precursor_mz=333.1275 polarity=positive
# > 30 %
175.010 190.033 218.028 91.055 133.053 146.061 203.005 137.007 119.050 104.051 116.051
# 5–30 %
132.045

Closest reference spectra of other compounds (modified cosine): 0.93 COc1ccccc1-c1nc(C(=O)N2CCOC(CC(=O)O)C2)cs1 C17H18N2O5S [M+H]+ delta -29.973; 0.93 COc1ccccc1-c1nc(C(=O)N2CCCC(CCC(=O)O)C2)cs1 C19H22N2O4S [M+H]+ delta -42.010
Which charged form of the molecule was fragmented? [M+H]+
Formula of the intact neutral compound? C17H20N2O3S
Best-matching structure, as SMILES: COc1ccccc1-c1nc(C(=O)NC2(CO)CCCC2)cs1
Which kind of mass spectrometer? Bruker timsTOF Pro 2
CE: 60 eV
Collision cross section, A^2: 180.5
